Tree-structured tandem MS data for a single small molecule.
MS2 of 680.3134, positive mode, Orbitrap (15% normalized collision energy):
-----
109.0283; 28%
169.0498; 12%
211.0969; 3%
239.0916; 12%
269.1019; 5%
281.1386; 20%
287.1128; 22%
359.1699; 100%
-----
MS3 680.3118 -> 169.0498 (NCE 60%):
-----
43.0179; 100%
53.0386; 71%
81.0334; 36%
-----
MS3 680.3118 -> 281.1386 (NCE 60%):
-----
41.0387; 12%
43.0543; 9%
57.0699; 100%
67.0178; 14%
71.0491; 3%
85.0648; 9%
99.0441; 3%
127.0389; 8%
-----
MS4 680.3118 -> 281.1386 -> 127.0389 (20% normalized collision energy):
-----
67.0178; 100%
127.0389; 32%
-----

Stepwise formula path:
C30H50NO16+ -(C22H41NO12)-> C8H9O4+
C30H50NO16+ -(C15H29NO11)-> C15H21O5+ -(C9H14O2)-> C6H7O3+
Q: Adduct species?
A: [M+NH4]+
Q: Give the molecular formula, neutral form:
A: C30H46O16
Q: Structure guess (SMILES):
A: CC=C(C)C(=O)OC1C(OC2(COC(=O)CC(C)C)OC(COC(=O)C(C)C)C(OC(C)=O)C2O)OC(COC(C)=O)C(O)C1O
